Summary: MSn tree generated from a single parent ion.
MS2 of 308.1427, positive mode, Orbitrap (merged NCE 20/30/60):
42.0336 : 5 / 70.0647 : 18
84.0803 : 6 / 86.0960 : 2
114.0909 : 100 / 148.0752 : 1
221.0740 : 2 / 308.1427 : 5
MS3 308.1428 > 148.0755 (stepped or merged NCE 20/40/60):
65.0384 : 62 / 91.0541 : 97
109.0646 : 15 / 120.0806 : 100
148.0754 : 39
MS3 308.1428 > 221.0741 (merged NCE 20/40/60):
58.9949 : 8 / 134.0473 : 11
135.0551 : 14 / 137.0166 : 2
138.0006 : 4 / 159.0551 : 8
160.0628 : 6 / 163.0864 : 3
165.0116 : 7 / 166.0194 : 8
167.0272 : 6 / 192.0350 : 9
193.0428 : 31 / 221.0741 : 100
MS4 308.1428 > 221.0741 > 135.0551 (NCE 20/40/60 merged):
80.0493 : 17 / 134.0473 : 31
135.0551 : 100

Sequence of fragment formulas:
C15H22N3O2S+ -(C4H9NO)-> C11H13N2OS+ -(C4H6S)-> C7H7N2O+
Q: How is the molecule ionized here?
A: [M+H]+
Q: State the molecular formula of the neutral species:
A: C15H21N3O2S
Q: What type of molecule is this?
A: Organoheterocyclic compounds / Benzimidazoles
Q: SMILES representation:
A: CCOc1ccc2nc(SCCN3CCOCC3)[nH]c2c1
Q: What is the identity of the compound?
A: Fabomotizole
